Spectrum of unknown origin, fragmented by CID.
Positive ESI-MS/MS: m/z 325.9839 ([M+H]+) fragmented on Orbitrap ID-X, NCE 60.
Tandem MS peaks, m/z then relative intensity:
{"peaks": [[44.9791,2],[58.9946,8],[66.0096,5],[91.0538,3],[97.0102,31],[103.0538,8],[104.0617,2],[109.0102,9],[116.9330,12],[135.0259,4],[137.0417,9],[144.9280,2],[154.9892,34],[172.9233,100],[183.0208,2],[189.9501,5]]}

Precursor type [M+H]+; M(neutral) = 325.9839 - 1.0073 = 324.9766 Da.
The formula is C13H12BrNO2S (-1.8 ppm, RDBE 8).
Observed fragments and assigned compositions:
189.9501 C5H5BrNO2+, loss of C8H8S
172.9233 C5H2BrO2+, loss of C8H11NS
137.0417 C8H9S+, loss of C5H4BrNO2
116.9330 C3H2Br+, loss of C10H11NO2S
109.0102 C6H5S+, loss of C7H8BrNO2
97.0102 C5H5S+, loss of C8H8BrNO2
66.0096 C4H2O+, loss of C9H11BrNOS
Spectrum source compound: O=C(NCC1(c2ccsc2)CC1)c1ccc(Br)o1, C13H12BrNO2S.
